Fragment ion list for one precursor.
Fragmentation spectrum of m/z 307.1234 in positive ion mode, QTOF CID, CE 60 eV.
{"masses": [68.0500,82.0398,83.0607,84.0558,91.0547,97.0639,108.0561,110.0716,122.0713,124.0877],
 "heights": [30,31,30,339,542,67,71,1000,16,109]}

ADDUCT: [M+H]+
PRECURSOR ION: C14H19N4O2S+
FORMULA: C14H18N4O2S
GROUPS: sulfonamide; benzene ring; pyrrolidine
SMILES: Cc1ccc(S(=O)(=O)N2CCC(c3nncn3C)C2)cc1
